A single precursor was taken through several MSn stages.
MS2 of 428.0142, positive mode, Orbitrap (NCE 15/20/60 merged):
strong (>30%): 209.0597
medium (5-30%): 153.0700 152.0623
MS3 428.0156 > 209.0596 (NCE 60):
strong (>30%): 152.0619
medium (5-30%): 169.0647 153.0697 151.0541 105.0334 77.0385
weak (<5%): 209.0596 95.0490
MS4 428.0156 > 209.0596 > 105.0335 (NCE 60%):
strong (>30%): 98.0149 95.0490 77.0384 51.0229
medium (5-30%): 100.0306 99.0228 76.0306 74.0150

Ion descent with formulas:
C20H15INO2+ -(C6H6IN)-> C14H9O2+ -(C7H4O)-> C7H5O+
{"adduct": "[M+H]+", "formula": "C20H14INO2", "smiles": "O=C1c2ccccc2C(O)(c2ccccc2)N1c1ccc(I)cc1"}
